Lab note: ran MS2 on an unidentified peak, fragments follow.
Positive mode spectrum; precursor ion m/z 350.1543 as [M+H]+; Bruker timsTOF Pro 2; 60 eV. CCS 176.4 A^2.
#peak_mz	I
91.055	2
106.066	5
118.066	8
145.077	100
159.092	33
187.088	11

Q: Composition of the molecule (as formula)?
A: C17H23N3O3S
Q: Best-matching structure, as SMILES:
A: Cc1cccc2[nH]c(CCC(=O)N(CCS(C)(=O)=O)C3CC3)nc12
